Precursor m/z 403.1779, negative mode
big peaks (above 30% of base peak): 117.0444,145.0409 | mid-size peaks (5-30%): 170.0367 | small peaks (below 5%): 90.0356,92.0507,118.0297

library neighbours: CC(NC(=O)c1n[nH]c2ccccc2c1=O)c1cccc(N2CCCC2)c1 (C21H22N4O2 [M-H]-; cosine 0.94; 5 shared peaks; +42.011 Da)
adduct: [M-H]-
formula: C23H24N4O3
groups: amide; benzene ring; piperidine
smiles: CC1CC(C)CN(C(=O)c2ccccc2NC(=O)c2n[nH]c3ccccc3c2=O)C1
instrument: Bruker timsTOF Pro 2
collision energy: 60 eV
ccs: 193.8
